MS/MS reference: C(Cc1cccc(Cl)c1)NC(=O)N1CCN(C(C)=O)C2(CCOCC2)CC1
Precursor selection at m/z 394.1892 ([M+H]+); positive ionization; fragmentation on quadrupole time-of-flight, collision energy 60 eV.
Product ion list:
s 30-100%:
86.061 [C4H8NO+]
m 5-30%:
79.055 [C6H7+] 81.071 [C6H9+] 87.056 [C3H7N2O+] 99.056 [C4H7N2O+] 103.055 [C8H7+] 139.032 [C8H8Cl+]
w 0-5%:
77.040 [C6H5+]
